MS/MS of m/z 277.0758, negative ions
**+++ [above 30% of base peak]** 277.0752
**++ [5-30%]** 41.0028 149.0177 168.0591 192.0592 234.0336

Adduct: [M-H]-
Formula: C12H14N4O2S
Precursor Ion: C12H13N4O2S-
Fragments: 192.0592 C9H10N3S-; 168.0591 C7H10N3S-; 149.0177 C7H5N2S-
Smiles: Cc1cc(C(=O)Nc2nc3c(s2)CN(C)CC3)on1
Instrument: Orbitrap ID-X
Collision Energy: NCE 20/30/60 merged
